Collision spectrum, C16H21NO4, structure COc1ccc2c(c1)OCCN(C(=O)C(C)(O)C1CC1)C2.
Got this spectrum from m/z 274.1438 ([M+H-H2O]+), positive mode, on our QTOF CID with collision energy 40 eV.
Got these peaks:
strong (>30%): 121.065 [C8H9O+] 137.060 [C8H9O2+] 178.087 [C10H12NO2+]
medium (5-30%): 70.029 [C3H4NO+] 105.070 [C8H9+] 110.096 [C7H12N+] 135.081 [C9H11O+] 163.076 [C10H11O2+]
CCS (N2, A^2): 161.3
